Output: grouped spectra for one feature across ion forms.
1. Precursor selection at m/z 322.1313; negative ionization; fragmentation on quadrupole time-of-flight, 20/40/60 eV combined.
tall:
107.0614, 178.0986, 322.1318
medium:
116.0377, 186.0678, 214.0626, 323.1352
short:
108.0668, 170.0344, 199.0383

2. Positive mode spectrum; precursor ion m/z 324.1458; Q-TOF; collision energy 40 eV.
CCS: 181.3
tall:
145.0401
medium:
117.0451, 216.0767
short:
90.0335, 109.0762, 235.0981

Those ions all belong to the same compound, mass 323.1386 from 322.1313 as [M-H]-, 323.1385 from 324.1458 as [M+H]+.
Question: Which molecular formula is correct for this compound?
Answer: C17H17N5O2
Question: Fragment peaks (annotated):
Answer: from the [M-H]- precursor, 214.0626 C11H8N3O2-, 186.0678 C10H8N3O-, 178.0986 C9H12N3O-, 116.0377 C7H4N2-, 107.0614 C6H7N2-
Question: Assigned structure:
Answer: Cc1ccc(NC(=O)CN(C)C(=O)c2ccc3[nH]cnc3c2)nc1
